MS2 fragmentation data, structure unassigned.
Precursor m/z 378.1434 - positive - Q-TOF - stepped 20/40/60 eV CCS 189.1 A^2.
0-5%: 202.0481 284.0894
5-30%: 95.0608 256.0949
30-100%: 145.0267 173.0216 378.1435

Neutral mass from [M+H]+: 378.1434 - 1.0073 = 377.1361 Da.
formula_candidates=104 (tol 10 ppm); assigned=C19H18F3N3O2; error=+2.7 ppm; rdbe=11
Top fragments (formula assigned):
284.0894 C14H13F3NO2+, loss of C5H6N2
256.0949 C13H13F3NO+, loss of C6H6N2O
173.0216 C8H4F3O+, loss of C11H15N3O
145.0267 C7H4F3+, loss of C12H15N3O2
95.0608 C5H7N2+, loss of C14H12F3NO2
ID: O=C(Nc1cccnc1)C1CCN(C(=O)c2ccc(C(F)(F)F)cc2)CC1  FORMULA: C19H18F3N3O2
